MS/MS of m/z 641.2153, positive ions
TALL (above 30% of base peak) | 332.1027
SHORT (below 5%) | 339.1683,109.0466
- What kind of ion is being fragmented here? [2M+Na]+
- Enter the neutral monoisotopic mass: 309.1125
- Which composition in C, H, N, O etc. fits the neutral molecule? C14H16FN3O4
- Precursor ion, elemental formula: C28H32F2N6NaO8+
- Instrument: Bruker timsTOF Pro 2
- Which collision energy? 40 eV
- Collision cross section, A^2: 242.0
